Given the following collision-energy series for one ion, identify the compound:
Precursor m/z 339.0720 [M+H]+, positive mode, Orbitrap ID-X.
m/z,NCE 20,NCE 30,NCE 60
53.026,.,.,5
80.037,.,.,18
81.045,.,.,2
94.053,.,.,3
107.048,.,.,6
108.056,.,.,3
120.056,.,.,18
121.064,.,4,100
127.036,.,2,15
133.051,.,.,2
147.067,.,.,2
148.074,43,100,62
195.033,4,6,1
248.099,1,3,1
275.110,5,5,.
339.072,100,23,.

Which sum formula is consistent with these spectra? C14H12F2N4O2S
Tentative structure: Cc1cc2ncc(NS(=O)(=O)Cc3cc(F)ccc3F)cn2n1
